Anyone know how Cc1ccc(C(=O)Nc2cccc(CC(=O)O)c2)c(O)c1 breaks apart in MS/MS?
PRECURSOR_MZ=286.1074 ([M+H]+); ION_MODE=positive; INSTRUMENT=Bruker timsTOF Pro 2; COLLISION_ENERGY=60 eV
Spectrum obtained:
Ion m/z,RA (%)
77.0393,100
79.0550,35
104.0502,4
106.0658,82
107.0509,41
132.0451,10
135.0446,46
152.0626,3
179.0751,4
196.0760,3
224.0716,4
Ion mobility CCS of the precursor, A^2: 166.5
